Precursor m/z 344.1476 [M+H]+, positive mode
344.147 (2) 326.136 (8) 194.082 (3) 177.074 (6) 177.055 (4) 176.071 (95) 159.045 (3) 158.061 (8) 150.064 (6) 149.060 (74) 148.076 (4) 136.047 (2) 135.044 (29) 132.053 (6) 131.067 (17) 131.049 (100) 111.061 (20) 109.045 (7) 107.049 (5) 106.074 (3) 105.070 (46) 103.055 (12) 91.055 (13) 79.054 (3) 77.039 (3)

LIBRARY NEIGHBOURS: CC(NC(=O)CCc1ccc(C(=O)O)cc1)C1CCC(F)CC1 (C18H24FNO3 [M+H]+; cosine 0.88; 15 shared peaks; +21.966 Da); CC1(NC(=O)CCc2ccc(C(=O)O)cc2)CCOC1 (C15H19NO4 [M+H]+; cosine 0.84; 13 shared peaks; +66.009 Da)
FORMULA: C17H20F3NO3
FRAGMENTS: 176.071 C10H10NO2+; 149.060 C9H9O2+; 135.044 C8H7O2+; 131.049 C9H7O+; 105.070 C8H9+
DIAGNOSTIC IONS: 91.055 = benzyl/tropylium
SMILES: O=C(CCc1ccc(C(=O)O)cc1)NC1CCCC(C(F)(F)F)C1
INSTRUMENT: Bruker timsTOF Pro 2
COLLISION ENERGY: 40 eV
CCS: 181.4
